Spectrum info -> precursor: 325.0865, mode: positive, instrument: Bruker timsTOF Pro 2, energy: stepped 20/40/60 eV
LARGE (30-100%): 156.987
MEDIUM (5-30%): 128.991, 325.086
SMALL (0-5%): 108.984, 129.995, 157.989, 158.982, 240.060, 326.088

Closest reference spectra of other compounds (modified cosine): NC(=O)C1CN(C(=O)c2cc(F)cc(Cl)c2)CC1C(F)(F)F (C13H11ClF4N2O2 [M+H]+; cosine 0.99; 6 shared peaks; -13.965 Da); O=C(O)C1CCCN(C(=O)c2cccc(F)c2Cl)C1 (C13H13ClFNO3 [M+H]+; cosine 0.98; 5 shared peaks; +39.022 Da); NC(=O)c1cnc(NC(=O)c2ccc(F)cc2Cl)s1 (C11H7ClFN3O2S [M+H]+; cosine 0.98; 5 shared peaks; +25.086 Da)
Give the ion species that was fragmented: [M+H]+
Chemical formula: C14H14ClFN4O2
Annotated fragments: 156.987 C7H3ClFO+, 128.991 C6H3ClF+, 108.984 C6H2Cl+
Unsaturation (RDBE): 9
Write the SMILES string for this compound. O=C(c1ccc(F)cc1Cl)N1CCC(n2cn[nH]c2=O)CC1
